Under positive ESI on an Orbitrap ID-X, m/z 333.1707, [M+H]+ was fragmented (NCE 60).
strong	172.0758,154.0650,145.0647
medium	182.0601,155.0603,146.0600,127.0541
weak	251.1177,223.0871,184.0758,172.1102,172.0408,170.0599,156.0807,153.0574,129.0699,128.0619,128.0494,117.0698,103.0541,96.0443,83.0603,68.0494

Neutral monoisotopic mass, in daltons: 332.1637. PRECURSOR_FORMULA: C20H21N4O+. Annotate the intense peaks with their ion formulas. 184.0758 C12H10NO+, 182.0601 C12H8NO+, 155.0603 C10H7N2+, 154.0650 C11H8N+, 146.0600 C9H8NO+. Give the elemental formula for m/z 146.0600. C9H8NO+. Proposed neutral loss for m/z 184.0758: C8H11N3. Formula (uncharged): C20H20N4O. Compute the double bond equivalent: 13. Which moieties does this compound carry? amide; benzene ring; pyridine; pyrrolidine; pyrazole. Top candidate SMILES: Cc1cnn(C2CCN(C(=O)c3cncc(-c4ccccc4)c3)C2)c1.
